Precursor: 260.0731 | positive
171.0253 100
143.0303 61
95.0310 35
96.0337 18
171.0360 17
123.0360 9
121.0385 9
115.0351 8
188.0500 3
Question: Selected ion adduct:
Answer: [M+H]+
Question: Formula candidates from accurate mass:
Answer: C11H11F2NO4 (+0.8 ppm), C12H12F3NS (+6.1 ppm), C11H14FNO3S (-7.8 ppm); 27 CHNOPSFCl formulas within 10 ppm
Question: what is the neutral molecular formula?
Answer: C11H11F2NO4
Question: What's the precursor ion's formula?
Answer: C11H12F2NO4+
Question: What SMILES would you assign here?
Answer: O=C(O)CCNC(=O)c1cccc(OC(F)F)c1
Question: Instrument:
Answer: Bruker timsTOF Pro 2
Question: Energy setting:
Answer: 40 eV
